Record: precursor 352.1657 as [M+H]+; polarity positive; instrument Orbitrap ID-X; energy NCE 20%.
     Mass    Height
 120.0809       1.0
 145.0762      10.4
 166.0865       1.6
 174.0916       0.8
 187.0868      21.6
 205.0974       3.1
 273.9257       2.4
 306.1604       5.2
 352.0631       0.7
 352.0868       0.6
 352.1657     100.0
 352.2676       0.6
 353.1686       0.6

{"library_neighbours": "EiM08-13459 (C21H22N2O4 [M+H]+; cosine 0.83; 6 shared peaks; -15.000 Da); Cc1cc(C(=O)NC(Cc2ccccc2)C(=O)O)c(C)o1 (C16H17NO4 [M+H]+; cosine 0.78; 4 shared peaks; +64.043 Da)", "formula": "C20H21N3O3", "neutral_losses": "CH2O2 (formic acid (or H2O + CO)) to 306.1604", "rdbe": "12", "smiles": "C(=O)(O)C(Cc1ccccc1)NC(=O)CCc1ccc2c(c1)ncn2C"}
